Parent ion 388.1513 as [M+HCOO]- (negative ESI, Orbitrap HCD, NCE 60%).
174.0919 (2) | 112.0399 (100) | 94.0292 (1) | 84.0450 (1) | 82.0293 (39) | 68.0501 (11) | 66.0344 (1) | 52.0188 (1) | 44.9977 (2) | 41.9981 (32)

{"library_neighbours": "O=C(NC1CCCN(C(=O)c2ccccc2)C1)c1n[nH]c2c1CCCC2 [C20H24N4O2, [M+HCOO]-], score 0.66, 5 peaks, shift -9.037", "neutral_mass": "343.1532", "formula": "C18H21N3O4", "diagnostic_ions": "41.9981 = cyanate", "smiles": "O=C(NCc1cn(CCO)c(=O)[nH]c1=O)c1ccc2c(c1)CCCC2"}
